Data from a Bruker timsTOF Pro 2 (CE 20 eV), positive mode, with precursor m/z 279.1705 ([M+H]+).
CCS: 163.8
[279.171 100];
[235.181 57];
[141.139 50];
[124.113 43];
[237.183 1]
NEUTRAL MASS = 278.1630
FORMULA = C15H22N2O3
NEUTRAL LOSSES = CO2 (carbon dioxide) to 235.181
GROUPS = carboxylic acid; amide; tertiary amine; pyrrolidine
SMILES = CC1CN(C2CC2)CC1NC(=O)C1(C(=O)O)CC=CC1
NAME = 1-[(1-cyclopropyl-4-methylpyrrolidin-3-yl)carbamoyl]cyclopent-3-ene-1-carboxylic acid
